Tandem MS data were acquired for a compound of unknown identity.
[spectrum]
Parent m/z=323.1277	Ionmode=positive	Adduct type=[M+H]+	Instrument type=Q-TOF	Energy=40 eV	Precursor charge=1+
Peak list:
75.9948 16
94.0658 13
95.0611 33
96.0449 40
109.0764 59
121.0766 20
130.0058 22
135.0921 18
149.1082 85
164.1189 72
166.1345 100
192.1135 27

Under [M+H]+, neutral M equals 323.1277 - 1.0073 = 322.1204 Da.
58 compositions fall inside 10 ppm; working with C15H19ClN4O2 (+2.4 ppm; RDBE 8).
Consistent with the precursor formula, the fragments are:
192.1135 C10H14N3O+, loss of C5H6ClNO
166.1345 C9H16N3+, loss of C6H4ClNO2
164.1189 C9H14N3+, loss of C6H6ClNO2
149.1082 C9H13N2+, loss of C6H7ClN2O2
130.0058 C5H5ClNO+, loss of C10H15N3O
121.0766 C7H9N2+, loss of C8H11ClN2O2
109.0764 C6H9N2+, loss of C9H11ClN2O2
96.0449 C5H6NO+, loss of C10H14ClN3O
95.0611 C5H7N2+, loss of C10H13ClN2O2
Hence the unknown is Cc1noc(Cl)c1CC(=O)N1CCC(c2ccn(C)n2)CC1, corresponding to C15H19ClN4O2.
